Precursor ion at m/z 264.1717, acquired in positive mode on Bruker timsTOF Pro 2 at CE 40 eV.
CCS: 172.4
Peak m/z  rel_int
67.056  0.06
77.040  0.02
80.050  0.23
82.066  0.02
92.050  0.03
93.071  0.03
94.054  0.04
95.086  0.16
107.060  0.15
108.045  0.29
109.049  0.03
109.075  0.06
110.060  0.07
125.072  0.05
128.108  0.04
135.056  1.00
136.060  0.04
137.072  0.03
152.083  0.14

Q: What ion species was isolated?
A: [M+H]+
Q: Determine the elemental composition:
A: C14H21N3O2
Q: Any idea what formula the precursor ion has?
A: C14H22N3O2+
Q: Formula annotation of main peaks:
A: 135.056 C7H7N2O+, 108.045 C6H6NO+, 107.060 C6H7N2+, 95.086 C7H11+, 80.050 C5H6N+
Q: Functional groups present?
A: amide; alcohol; pyrimidine
Q: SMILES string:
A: CCc1ncncc1C(=O)NC1CCC(CO)CC1
